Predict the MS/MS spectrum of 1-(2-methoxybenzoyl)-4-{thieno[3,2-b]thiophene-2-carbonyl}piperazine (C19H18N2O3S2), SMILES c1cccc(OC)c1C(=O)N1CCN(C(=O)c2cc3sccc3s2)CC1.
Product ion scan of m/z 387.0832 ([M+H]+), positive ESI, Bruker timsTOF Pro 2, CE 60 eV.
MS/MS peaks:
**Strong (30-100%)** 135.045 [C8H7O2+],77.039 [C6H5+]
**Medium (5-30%)** 92.026 [C6H4O+],166.963 [C7H3OS2+],138.968 [C6H3S2+],79.055 [C6H7+],120.021 [C7H4O2+]
**Weak (0-5%)** 105.034 [C7H5O+],94.995
CCS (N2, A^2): 193.7
